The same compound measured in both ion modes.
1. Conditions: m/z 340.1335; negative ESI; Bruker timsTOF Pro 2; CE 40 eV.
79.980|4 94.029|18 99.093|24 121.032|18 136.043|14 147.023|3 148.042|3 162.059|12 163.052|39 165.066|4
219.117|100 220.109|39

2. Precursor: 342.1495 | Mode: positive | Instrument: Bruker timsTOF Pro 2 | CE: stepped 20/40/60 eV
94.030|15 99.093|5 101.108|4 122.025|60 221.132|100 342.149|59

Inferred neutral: 341.1408 from 340.1335 as [M-H]-, 341.1422 from 342.1495 as [M+H]+
Q: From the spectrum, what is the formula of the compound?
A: C15H23N3O4S
Q: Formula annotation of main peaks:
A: from the [M+H]+ precursor, 221.132 C9H21N2O2S+; 122.025 C6H4NO2+; 101.108 C5H13N2+; 99.093 C5H11N2+; 94.030 C5H4NO+
Q: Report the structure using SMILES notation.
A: CCCCS(=O)(=O)N1CCCN(C(=O)c2cccnc2O)CC1
